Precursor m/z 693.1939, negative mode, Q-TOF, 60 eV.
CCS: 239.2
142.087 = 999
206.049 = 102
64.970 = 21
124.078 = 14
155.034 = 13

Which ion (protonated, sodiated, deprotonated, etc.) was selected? [2M-H]-
Which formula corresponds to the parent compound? C15H19F2NO4S
Which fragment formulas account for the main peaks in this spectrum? 142.087 C7H12NO2-
Annotated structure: O=C(O)CC1CCCN(S(=O)(=O)CCc2c(F)cccc2F)C1
